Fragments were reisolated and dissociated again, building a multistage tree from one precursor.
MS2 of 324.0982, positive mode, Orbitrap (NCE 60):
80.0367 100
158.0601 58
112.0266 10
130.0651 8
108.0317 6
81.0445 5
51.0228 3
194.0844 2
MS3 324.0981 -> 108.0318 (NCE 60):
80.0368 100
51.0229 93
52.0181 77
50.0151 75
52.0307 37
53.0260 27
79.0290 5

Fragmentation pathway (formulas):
C17H14N3O4+ -(C12H10NO3)-> C5H4N2O+
Question: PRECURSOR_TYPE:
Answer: [M+H]+
Question: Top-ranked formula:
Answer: C17H13N3O4
Question: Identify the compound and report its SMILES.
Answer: O=C(O)COc1ccc(NC(=O)c2ccnnc2)c2ccccc12
